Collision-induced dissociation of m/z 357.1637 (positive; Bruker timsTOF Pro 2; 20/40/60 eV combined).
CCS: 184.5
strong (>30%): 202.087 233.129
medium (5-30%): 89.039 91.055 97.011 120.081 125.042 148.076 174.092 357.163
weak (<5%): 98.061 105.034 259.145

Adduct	[M+H]+
Formula	C20H24N2O2S
Groups	amide; lactam; benzene ring; thiophene
Smiles	CC(Cc1ccsc1)N(C)C(=O)c1ccc(CN2CCCC2=O)cc1
Name	N-methyl-4-[(2-oxopyrrolidin-1-yl)methyl]-N-[1-(thiophen-3-yl)propan-2-yl]benzamide
